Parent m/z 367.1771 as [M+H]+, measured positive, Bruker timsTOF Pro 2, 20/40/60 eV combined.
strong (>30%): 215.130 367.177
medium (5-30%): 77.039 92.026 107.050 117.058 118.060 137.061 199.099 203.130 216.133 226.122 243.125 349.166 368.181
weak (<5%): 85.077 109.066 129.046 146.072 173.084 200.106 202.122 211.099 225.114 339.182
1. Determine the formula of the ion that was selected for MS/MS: C20H23N4O3+
2. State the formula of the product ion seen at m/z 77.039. C6H5+
3. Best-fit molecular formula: C20H22N4O3
4. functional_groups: amide; methoxy; benzene ring
5. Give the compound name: 2-(3-methoxyphenoxy)-N-{2-[3-(propan-2-yl)-1H-1,2,4-triazol-5-yl]phenyl}acetamide
6. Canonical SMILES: COc1cccc(OCC(=O)Nc2ccccc2-c2nc(C(C)C)n[nH]2)c1
